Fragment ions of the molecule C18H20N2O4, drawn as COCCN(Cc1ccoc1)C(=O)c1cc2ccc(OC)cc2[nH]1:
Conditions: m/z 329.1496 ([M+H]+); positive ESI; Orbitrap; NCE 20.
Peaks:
above 30% of base peak at m/z 81.033 [C5H5O+] 228.102.
5-30% at m/z 102.055 [C4H8NO2+] 160.075 174.055 [C10H8NO2+] 213.078 [C13H11NO2+] 254.081 [C15H12NO3+].
below 5% at m/z 156.102 [C8H14NO2+].
